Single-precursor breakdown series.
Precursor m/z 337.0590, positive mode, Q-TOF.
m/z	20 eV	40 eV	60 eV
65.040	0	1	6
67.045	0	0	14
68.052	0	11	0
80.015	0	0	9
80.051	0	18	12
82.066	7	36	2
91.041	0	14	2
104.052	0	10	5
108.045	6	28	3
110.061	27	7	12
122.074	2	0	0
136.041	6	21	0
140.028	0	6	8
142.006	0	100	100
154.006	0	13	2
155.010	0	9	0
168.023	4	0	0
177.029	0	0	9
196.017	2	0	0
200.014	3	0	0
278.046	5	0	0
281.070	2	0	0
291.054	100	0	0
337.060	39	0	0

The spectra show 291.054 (C14H12ClN2O3+) as the strongest signal at low energy, with 142.006 (C6H5ClNO+) taking its place at high energy.
Determine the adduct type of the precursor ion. [M+H]+. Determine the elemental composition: C15H13ClN2O5. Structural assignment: O=C(O)COc1ccc(NC(=O)c2cc(C3CC3)no2)cc1Cl.
